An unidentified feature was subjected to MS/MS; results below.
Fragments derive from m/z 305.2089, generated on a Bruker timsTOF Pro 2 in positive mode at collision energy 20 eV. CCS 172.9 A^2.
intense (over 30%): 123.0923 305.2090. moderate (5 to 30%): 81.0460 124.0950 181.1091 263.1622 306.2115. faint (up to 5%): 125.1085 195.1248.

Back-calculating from [M+H]+, 305.2089 - 1.0073 yields a neutral mass of 304.2016 Da.
We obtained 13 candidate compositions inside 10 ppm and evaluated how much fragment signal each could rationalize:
C15H24N6O +1.5 ppm, 75%
C12H25FN6O2 -2.2 ppm, 71%
C13H29N4O2P -3.9 ppm, 71%
Best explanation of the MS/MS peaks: C15H24N6O (+1.5 ppm, RDBE 7).
Interpretation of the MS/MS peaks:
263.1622 C12H19N6O+, loss of propene (C3H6)
181.1091 C8H13N4O+, loss of C7H12N2
125.1085 C7H13N2+, loss of C8H12N4O
123.0923 C7H11N2+, loss of C8H14N4O
81.0460 C4H5N2+, loss of C11H20N4O
Observed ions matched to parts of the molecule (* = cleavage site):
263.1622 *n1nccc1CN1CC(OC)C(c2cn(C)nn2)C1
181.1091 *N1CC(OC)C(c2cn(C)nn2)C1
125.1085 *Cc1ccnn1C(C)C
123.0923 *Cc1ccnn1C(C)C
The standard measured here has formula C15H24N6O and structure COC1CN(Cc2ccnn2C(C)C)CC1c1cn(C)nn1.
